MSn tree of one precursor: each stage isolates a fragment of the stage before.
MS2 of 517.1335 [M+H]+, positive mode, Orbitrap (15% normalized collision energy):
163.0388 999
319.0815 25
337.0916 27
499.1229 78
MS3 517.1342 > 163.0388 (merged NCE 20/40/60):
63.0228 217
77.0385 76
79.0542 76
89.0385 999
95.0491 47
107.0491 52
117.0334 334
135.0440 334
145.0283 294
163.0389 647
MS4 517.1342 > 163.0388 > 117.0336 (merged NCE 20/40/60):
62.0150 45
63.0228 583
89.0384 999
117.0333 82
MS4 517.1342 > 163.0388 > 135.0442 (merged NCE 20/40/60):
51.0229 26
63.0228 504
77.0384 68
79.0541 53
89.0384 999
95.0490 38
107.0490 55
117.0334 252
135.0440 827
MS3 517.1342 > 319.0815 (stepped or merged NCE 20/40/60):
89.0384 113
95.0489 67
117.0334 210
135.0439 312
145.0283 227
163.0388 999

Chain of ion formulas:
C25H25O12+ -(C16H18O9)-> C9H7O3+ -(CH2O2)-> C8H5O+
C25H25O12+ -(C16H18O9)-> C9H7O3+ -(CO)-> C8H7O2+
C25H25O12+ -(C9H10O5)-> C16H15O7+
1. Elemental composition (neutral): C25H24O12
2. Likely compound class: Organic oxygen compounds > Organooxygen compounds
3. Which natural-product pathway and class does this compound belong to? Shikimates and Phenylpropanoids > Phenylpropanoids (C6-C3)
4. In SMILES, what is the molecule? O=C(C=Cc1ccc(O)c(O)c1)OC1C(O)CC(OC(=O)C=Cc2ccc(O)c(O)c2)(C(=O)O)CC1O
5. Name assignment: 1,4-Dicaffeoylquinic acid
